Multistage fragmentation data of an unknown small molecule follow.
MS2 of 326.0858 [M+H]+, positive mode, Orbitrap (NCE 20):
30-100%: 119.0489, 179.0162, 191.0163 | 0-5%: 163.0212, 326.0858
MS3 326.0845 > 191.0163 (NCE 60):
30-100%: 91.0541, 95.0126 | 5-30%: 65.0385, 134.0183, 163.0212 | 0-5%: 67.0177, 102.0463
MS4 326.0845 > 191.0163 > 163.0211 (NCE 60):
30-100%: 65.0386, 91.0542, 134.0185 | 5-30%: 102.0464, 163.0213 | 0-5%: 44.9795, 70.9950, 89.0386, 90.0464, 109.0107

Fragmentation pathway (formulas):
C18H16NO3S+ -(C8H9NO)-> C10H7O2S+ -(CO)-> C9H7OS+
What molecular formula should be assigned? C18H15NO3S
Structural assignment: c1coc(C(=O)c2ccc(CNC(=O)c3ccccc3C)s2)c1
